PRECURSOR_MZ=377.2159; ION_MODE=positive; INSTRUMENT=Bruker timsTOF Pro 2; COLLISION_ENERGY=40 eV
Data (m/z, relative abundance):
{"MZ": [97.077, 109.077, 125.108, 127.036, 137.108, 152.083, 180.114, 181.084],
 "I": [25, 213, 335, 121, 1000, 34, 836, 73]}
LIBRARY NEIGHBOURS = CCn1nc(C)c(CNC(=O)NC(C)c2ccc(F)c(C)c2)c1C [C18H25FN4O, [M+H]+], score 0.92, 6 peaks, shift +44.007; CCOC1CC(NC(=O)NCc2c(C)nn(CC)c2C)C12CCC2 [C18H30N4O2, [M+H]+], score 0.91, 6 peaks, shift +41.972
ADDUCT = [M+H]+
CANDIDATE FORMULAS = C20H26F2N4O (+3.1 ppm), C15H32F3N2O3P (-4.4 ppm), C12H28N10O2S (-8.3 ppm); 47 CHNOPSFCl formulas within 10 ppm
FORMULA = C20H26F2N4O
PRECURSOR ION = C20H27F2N4O+
FRAGMENTS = 181.084 C11H11F2+; 180.114 C9H14N3O+; 152.083 C7H10N3O+; 137.108 C8H13N2+; 127.036 C7H5F2+; 125.108 C7H13N2+; 109.077 C6H9N2+
RDBE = 9
SMILES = CCn1nc(C)c(CNC(=O)NC2(c3ccc(F)cc3F)CCCC2)c1C
